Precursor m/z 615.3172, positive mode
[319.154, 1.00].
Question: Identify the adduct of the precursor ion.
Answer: [2M+Na]+
Question: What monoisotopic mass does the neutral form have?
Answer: 296.1637
Question: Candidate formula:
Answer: C17H20N4O
Question: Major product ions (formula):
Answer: 319.154 C17H20N4NaO+
Question: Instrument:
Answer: Bruker timsTOF Pro 2
Question: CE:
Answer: 40 eV
Question: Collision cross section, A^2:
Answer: 256.9
